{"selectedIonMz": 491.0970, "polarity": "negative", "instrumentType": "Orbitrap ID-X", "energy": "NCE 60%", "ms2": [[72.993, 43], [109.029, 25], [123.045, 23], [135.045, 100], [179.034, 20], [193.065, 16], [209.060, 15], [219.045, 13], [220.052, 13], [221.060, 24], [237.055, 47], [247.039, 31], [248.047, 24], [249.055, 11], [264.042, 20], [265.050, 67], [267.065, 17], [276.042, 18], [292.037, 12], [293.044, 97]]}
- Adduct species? [M-H]-
- Formula: C26H20O10
- So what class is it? Phenylpropanoids and polyketides > 2-arylbenzofuran flavonoids
- How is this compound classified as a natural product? Shikimates and Phenylpropanoids; Lignans
- Any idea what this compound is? Salvianolic acid C
- Deduced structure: O=C(C=Cc1ccc(O)c2oc(-c3ccc(O)c(O)c3)cc12)OC(Cc1ccc(O)c(O)c1)C(=O)O
- Reported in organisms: Salvia miltiorrhiza, Salvia prionitis, Salvia cavaleriei, Salvia officinalis and others
